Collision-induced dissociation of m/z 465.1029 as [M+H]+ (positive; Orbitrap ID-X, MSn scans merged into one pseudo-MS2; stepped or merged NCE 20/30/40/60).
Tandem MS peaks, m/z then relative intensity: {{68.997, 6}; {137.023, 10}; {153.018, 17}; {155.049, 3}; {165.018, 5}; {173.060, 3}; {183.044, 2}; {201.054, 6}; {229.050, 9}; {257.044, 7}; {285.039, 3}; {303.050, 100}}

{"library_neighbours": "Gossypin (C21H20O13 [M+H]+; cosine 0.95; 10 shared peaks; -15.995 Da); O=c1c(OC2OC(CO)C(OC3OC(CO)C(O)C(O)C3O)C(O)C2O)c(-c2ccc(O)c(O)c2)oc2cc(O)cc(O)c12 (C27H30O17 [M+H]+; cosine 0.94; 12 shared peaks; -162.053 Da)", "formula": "C21H20O12", "neutral_losses": "C6H10O5 (an anhydrohexose) to 303.050", "np_class": "Shikimates and Phenylpropanoids; Flavonoids", "smiles": "O=c1c(O)c(-c2ccc(O)c(O)c2)oc2cc(OC3OC(CO)C(O)C(O)C3O)cc(O)c12", "name": "Quercimeritrin", "reported_from": "Salix purpurea, Salix pentandroides, Salix caprea and others"}
